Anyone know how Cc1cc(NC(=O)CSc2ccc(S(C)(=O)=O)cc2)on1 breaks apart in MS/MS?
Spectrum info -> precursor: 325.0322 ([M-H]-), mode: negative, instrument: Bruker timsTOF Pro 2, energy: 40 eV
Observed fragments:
strong (>30%): 186.9892 170.0283 123.9991 171.9660
medium (5-30%): 122.0195 155.0175 135.9992 108.0040 155.0047 78.9866 201.0065 198.9894 185.9814 183.9663 172.0634 251.0497
weak (<5%): 114.0021 139.9938 63.9626 147.9975
CCS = 171.3
